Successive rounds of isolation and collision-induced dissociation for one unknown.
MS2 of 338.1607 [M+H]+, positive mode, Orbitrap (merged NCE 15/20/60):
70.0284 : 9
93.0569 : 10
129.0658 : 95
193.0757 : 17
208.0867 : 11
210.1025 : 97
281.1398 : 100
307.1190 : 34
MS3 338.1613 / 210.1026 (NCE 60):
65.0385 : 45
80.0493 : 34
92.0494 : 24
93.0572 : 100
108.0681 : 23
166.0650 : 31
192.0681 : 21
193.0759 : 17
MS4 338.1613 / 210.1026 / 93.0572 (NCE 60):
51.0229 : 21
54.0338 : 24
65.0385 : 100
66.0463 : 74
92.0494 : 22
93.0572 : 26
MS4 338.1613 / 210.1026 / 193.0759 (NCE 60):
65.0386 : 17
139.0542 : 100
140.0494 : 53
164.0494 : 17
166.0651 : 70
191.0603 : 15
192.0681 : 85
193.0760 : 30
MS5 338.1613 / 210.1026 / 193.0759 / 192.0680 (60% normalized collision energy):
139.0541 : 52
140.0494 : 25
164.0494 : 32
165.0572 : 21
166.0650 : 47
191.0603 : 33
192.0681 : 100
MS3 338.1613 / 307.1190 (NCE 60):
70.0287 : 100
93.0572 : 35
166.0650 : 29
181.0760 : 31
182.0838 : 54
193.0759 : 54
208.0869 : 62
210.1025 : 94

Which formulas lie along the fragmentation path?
C18H20N5O2+, minus C5H8N2O2 gives C13H12N3+, minus C7H5N2 gives C6H7N+
C18H20N5O2+, minus C5H8N2O2 gives C13H12N3+, minus H3N gives C13H9N2+, minus H gives C13H8N2+
C18H20N5O2+, minus CH5N gives C17H15N4O2+
1. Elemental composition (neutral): C18H19N5O2
2. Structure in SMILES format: O=C(NC)NCCC(=O)Nc1ccc(-n2ncc3ccccc32)cc1
3. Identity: N-[4-(1H-indazol-1-yl)phenyl]-3-[(methylcarbamoyl)amino]propanamide
